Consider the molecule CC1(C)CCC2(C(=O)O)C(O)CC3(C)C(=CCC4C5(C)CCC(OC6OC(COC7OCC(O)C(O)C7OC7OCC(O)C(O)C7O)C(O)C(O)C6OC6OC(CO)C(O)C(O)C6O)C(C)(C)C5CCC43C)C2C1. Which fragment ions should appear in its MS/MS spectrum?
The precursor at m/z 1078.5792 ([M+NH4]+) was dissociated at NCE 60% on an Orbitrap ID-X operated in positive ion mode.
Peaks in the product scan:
          m/z интенсивность     отнесение
=========================================
      69.0332            60        C4H5O+
      73.0282            34       C3H5O2+
      81.0331            12
      81.0698            10         C6H9+
      85.0282           100       C4H5O2+
      91.0544            10
      95.0853            35
      97.0282            76       C5H5O2+
     107.0850            10        C8H11+
     109.0282             9
     109.1011             9        C8H13+
     115.0389            15       C5H7O3+
     119.0852            18        C9H11+
     121.1008             9        C9H13+
     127.0388            20       C6H7O3+
